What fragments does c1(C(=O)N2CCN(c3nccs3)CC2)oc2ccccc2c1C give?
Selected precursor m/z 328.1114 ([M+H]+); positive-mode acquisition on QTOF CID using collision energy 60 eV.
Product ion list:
	103.0548 : 100
	159.0446 : 78
	77.0395 : 45
	131.0498 : 14
	115.0548 : 11
	102.0470 : 6
